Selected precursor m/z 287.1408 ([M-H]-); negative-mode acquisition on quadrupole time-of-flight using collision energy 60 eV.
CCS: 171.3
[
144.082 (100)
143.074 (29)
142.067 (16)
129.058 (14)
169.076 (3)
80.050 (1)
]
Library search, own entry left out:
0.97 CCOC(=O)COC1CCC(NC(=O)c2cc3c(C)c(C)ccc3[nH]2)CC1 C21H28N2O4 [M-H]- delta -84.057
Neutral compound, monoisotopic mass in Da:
288.1474
Possible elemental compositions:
C13H21FN2O4 (-1.6 ppm), C16H20N2O3 (+2.4 ppm), C14H22F2N2S (+3.1 ppm), C14H17FN6 (-6.2 ppm), C16H23ClF2 (+8.5 ppm); 20 CHNOPSFCl formulas within 10 ppm
Assigned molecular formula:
C16H20N2O3
Which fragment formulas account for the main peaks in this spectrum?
144.082 C10H10N-; 143.074 C10H9N-; 142.067 C10H8N-
Annotation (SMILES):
Cc1ccc2[nH]c(C(=O)N3CC(O)CC3CO)cc2c1C
